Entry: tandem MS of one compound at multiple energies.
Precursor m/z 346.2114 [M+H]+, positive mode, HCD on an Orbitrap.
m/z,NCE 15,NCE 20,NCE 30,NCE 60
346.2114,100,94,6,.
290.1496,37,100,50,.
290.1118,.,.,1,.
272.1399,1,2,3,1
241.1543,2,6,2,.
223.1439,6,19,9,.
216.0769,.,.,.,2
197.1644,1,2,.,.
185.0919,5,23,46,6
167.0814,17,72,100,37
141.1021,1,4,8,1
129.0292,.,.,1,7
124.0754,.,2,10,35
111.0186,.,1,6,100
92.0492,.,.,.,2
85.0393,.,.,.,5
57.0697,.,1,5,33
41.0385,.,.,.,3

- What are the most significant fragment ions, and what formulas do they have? 290.1496 C15H20N3O3+; 223.1439 C12H19N2O2+; 167.0814 C8H11N2O2+; 124.0754 C7H10NO+; 57.0697 C4H9+
- Top-ranked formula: C19H27N3O3
- Best-matching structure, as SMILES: COc1cccc(NC(=O)c2cn(CC(C)C)nc2OCC(C)C)c1
